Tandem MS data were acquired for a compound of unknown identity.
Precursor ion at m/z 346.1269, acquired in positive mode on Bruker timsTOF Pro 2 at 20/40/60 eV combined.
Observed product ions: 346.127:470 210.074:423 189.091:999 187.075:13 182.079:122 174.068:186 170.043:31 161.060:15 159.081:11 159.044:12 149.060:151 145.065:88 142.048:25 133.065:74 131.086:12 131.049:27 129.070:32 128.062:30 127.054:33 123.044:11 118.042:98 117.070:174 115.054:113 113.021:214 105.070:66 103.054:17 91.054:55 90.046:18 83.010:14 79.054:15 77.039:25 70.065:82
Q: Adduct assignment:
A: [M+H]+
Q: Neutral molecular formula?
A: C16H18F3NO4
Q: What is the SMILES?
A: O=C(COCC(F)(F)F)N1CCCC1c1cccc2c1OCCO2
